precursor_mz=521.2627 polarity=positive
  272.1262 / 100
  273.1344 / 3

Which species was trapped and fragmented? [2M+Na]+. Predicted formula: C14H19NO3. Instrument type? Bruker timsTOF Pro 2. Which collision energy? stepped 20/40/60 eV. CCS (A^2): 224.6.
